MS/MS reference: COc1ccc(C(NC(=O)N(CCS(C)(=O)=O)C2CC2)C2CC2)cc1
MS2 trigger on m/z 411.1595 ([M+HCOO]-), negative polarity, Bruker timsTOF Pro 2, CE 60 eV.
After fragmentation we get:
Mass|INTENSITY|assignment
92.0272|0.06|C6H4O-
107.0504|0.25|C7H7O-
118.0297|0.98|
143.0507|0.17|C10H7O-
158.0599|0.07|C10H8NO-
172.0408|0.10|
176.1093|0.05|C11H14NO-
185.0747|0.05|C8H13N2OS-
186.0565|1.00|C11H8NO2-
202.0890|0.07|C12H12NO2-
211.0871|0.05|C13H11N2O-
CCS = 199.3
